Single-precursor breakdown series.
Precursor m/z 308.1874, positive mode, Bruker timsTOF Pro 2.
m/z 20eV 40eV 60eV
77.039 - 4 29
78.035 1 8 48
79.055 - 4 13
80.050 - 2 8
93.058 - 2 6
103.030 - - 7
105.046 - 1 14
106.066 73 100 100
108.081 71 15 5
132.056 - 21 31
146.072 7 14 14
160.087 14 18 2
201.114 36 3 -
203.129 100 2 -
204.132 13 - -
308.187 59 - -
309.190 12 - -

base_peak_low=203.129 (C11H15N4+); base_peak_high=106.066 (C7H8N+)
1. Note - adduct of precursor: [M+H]+
2. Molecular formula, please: C18H21N5
3. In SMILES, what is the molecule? CC(c1cccnc1)N1CCCN(c2ncccc2C#N)CC1
